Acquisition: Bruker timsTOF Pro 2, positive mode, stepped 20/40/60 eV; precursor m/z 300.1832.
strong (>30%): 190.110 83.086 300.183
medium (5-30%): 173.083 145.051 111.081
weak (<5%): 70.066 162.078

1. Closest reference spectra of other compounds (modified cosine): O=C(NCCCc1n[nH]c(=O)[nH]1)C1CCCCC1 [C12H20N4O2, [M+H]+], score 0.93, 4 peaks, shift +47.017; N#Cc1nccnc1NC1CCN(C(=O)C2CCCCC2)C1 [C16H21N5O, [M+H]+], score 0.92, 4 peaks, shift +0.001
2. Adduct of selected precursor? [M+H]+
3. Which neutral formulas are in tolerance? C16H21N5O (+4.4 ppm), C12H26FNO6 (+5.0 ppm), C12H27ClFN3O2 (-5.5 ppm), C11H21F4N5 (+8.7 ppm); 15 CHNOPSFCl formulas within 10 ppm
4. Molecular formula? C16H21N5O
5. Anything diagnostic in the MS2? 70.066 = pyrrolinium (proline/pyrrolidine immonium)
6. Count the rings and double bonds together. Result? 9
7. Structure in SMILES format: c1(C#N)cnc(NC2CCN(C(=O)C3CCCCC3)C2)cn1
